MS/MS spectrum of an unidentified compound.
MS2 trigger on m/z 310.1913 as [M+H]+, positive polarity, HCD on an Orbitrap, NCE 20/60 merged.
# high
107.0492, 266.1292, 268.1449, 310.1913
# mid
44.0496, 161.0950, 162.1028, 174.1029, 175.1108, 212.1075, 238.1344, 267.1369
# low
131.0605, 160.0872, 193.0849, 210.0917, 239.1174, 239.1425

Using [M+H]+, the arithmetic 310.1913 - 1.0073 gives 309.1840 Da for M.
For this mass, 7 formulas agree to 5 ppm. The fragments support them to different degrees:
C19H23N3O -0.3 ppm, 99%
C9H21F2N9O +1.0 ppm, 70%
C11H25ClFN7 -1.2 ppm, 66%
C16H24FN3O2 -4.0 ppm, 53%
C19H23N3O explains the most fragment signal, so it is taken as the formula (-0.3 ppm, 10 rings plus double bonds).
Formulas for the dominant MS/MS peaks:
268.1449 C16H18N3O+, loss of propene (C3H6)
266.1292 C16H16N3O+, loss of C3H8
162.1028 C9H12N3+, loss of C10H12O
107.0492 C7H7O+, loss of C12H17N3; hydroxybenzyl
44.0496 C2H6N+, loss of C17H18N2O
Cleavage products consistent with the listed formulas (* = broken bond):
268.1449 *Oc1ccc(Cc2ccc(NC3=NCCN3)cc2)cc1
266.1292 *Oc1ccc(Cc2ccc(NC3=NCCN3)cc2)cc1
162.1028 *c1ccc(NC2=NCCN2)cc1
107.0492 *Cc1ccc(O*)cc1
Classification: Benzenoids > Benzene and substituted derivatives > Diphenylmethanes
The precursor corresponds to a C19H23N3O species with structure CC(C)Oc1ccc(Cc2ccc(NC3=NCCN3)cc2)cc1.
